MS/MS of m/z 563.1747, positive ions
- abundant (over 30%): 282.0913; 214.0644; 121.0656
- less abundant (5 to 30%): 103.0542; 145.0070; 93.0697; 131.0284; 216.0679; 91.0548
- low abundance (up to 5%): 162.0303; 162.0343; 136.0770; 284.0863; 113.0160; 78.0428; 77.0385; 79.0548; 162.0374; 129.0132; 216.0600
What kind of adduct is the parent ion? [2M+H]+
What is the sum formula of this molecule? C12H15N3O3S
Fragment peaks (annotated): 214.0644 C8H12N3O2S+; 145.0070 C4H5N2O2S+; 136.0770 C8H10NO+; 121.0656 C8H9O+; 103.0542 C8H7+; 93.0697 C7H9+; 91.0548 C7H7+
Please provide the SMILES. c1ccoc1C1CCCN1S(=O)(=O)c1cn(C)cn1
Compound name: 4-{[2-(furan-2-yl)pyrrolidin-1-yl]sulfonyl}-1-methyl-1H-imidazole
MS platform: Bruker timsTOF Pro 2
Energy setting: stepped 20/40/60 eV
CCS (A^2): 219.3
